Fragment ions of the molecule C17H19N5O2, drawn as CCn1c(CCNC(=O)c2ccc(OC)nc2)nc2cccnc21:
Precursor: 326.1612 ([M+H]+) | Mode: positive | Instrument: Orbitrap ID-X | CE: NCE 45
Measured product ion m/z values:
91.054	195
135.066	531
162.077	999
177.079	127
192.102	325
217.098	177
310.132	425	C16H16N5O2+
326.163	446	C17H20N5O2+
